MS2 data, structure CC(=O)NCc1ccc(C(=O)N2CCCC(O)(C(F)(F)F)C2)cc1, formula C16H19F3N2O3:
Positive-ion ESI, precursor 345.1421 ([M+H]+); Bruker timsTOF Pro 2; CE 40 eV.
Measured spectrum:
abundant (above 30% of base peak): 91.055; 176.071 [C10H10NO2+]; 258.111 [C13H15F3NO+]; 286.105 [C14H15F3NO2+]
less abundant (5-30%): 134.060 [C8H8NO+]; 268.095 [C14H13F3NO+]; 118.042 [C8H6O+]; 106.066; 168.064 [C6H9F3NO+]; 240.100 [C13H13F3N+]; 148.076; 89.039 [C4H6FO+]
